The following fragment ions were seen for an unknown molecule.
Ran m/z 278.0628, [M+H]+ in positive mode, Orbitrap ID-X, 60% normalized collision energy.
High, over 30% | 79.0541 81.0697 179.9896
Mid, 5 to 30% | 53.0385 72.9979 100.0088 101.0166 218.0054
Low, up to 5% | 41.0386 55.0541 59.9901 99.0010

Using [M+H]+, the arithmetic 278.0628 - 1.0073 gives 277.0555 Da for M.
Elemental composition C9H15N3O3S2 (+0.1 ppm, RDBE 4), picked from 21 formulas within 5 ppm.
Fragments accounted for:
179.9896 C3H6N3O2S2+, loss of C6H10O
100.0088 C3H4N2S+, loss of C6H12NO3S
81.0697 C6H9+, loss of C3H7N3O3S2
79.0541 C6H7+, loss of C3H9N3O3S2
53.0385 C4H5+, loss of C5H11N3O3S2
Substructure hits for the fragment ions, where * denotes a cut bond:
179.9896 *Nc1ncc(S(N)(=O)=O)s1
100.0088 *Nc1ncc(*)s1
81.0697 *C1CCCC(*)C1
79.0541 *C1CCCC(*)C1
All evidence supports C9H15N3O3S2 with the connectivity NS(=O)(=O)c1cnc(NC2CCCC(O)C2)s1.
